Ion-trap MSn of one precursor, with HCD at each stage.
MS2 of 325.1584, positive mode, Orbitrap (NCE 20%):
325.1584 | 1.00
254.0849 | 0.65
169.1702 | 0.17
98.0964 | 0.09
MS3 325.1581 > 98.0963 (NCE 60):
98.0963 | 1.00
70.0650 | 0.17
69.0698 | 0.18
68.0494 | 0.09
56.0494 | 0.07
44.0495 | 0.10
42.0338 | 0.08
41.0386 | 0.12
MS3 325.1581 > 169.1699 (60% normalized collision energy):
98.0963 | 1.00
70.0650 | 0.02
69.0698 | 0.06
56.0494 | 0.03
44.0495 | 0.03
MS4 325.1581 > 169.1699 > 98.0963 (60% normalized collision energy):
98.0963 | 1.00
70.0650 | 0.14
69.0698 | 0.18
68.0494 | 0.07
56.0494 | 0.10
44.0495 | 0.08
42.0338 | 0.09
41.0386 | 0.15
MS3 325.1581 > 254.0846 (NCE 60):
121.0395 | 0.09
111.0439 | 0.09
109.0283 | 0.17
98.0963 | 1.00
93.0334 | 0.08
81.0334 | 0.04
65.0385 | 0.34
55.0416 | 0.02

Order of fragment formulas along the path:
C16H25N2O3S+ -(C10H13NO3S)-> C6H12N+
C16H25N2O3S+ -(C6H4O3S)-> C10H21N2+ -(C4H9N)-> C6H12N+
C16H25N2O3S+ -(C4H9N)-> C12H16NO3S+
Ion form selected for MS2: [M+H]+
MolecularFormula: C16H24N2O3S
Structural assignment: O=S(=O)(c1ccccc1O)N1CCC(CN2CCCC2)CC1
